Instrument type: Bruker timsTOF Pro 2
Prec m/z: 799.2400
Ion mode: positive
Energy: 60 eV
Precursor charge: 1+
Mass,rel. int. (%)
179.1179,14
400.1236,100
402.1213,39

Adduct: [2M+H]+
Formula: C18H20ClF2N3O3
Fragments: 400.1236 C18H21ClF2N3O3+, 179.1179 C10H15N2O+
Smiles: Cc1nc2c(n1CCO)CCC(NC(=O)c1cc(Cl)ccc1OC(F)F)C2
